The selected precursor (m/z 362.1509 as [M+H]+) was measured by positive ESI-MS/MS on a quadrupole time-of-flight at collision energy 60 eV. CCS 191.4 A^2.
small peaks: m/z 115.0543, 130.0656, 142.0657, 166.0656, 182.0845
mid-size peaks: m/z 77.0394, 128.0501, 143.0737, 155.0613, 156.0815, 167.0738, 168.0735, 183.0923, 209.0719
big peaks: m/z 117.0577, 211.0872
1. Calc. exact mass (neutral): 361.1426
2. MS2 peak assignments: 211.0872 C13H11N2O+; 209.0719 C13H9N2O+; 183.0923 C12H11N2+; 167.0738 C12H9N+; 155.0613 C10H7N2+; 128.0501 C9H6N+; 117.0577 C8H7N+; 77.0394 C6H5+
3. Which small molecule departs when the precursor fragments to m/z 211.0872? C8H9NO2
4. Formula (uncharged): C21H19N3O3
5. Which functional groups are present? carboxylic acid; amide; benzene ring; pyrazole
6. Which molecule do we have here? 2-phenyl-2-({1-phenyl-1H,4H,5H,6H-cyclopenta[c]pyrazol-3-yl}formamido)acetic acid
7. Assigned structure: O=C(NC(C(=O)O)c1ccccc1)c1nn(-c2ccccc2)c2c1CCC2
